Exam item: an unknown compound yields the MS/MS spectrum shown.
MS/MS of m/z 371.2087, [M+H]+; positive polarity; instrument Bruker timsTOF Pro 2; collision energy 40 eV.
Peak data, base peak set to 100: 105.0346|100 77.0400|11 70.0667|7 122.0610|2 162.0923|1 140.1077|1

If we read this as [M+H]+, the neutral should be 371.2087 - 1.0073 = 370.2014 Da.
Got 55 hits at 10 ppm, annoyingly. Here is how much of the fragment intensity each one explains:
C17H27FN4O4 -0.6 ppm, 100%
C13H26N10OS +0.7 ppm, 100%
C20H26N4O3 +2.5 ppm, 100%
Tied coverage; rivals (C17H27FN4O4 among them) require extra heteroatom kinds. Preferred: C20H26N4O3, +2.5 ppm, RDBE 10.
Observed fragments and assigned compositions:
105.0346 C7H5O+, loss of C13H22N4O2; benzoyl
77.0400 C6H5+, loss of C14H22N4O3; phenyl
70.0667 C4H8N+, loss of C16H19N3O3; pyrrolinium (proline/pyrrolidine immonium)
Our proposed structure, c1cccc(C(=O)NC(C)(C)c2noc(C3CCCN3C(=O)C(C)C)n2)c1, matches the formula C20H26N4O3.
